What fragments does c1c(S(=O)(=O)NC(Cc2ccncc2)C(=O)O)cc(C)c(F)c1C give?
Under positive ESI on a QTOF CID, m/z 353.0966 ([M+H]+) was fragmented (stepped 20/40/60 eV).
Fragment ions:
strong (>30%): 150.056 353.098
medium (5-30%): 93.058 94.066 104.050 123.061
weak (<5%): 92.050 103.055 106.066 121.077 187.023
